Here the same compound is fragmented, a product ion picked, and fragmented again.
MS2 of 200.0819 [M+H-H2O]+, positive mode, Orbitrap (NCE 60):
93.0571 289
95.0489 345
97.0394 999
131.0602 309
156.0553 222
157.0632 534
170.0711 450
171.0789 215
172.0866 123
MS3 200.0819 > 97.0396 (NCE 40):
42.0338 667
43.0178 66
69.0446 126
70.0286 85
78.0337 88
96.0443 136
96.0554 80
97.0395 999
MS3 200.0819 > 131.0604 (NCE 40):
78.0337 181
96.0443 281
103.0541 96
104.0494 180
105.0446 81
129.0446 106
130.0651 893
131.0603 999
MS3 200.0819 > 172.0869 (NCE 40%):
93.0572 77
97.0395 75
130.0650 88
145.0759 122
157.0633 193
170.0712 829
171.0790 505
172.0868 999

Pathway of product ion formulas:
C11H10N3O+ -(CO)-> C10H10N3+
Question: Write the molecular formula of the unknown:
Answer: C11H11N3O2
Question: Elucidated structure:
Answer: Cc1cc(C(=O)O)c(C)n1-c1ncccn1
Question: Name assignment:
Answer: 2,5-dimethyl-1-(pyrimidin-2-yl)-1H-pyrrole-3-carboxylic acid
